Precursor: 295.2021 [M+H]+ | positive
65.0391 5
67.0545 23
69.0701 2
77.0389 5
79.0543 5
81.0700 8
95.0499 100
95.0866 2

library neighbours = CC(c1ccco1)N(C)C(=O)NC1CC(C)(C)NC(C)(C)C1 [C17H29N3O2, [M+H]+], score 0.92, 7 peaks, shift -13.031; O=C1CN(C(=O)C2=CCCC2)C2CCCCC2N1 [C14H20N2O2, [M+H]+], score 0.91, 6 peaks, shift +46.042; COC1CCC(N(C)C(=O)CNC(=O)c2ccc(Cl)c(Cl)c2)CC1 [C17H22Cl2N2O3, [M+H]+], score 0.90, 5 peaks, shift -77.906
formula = C16H26N2O3
rdbe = 5
smiles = CC(NC(=O)NCC1CCOC1C(C)(C)C)c1ccco1
instrument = Bruker timsTOF Pro 2
collision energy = 60 eV
ccs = 169.3
